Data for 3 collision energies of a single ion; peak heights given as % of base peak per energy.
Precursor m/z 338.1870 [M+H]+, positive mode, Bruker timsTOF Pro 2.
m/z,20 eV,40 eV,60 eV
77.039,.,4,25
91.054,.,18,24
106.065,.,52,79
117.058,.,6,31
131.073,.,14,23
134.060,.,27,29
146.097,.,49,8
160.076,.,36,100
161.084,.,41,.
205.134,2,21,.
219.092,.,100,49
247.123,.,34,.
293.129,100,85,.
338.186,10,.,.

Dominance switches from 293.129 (C18H17N2O2+) to 160.076 (C10H10NO+) across the collision energy range.
- Anyone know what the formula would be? C20H23N3O2
- Which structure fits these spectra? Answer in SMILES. O=C1C(Nc2cc(C(=O)N(C)C)ccc2C)CCN1c1ccccc1
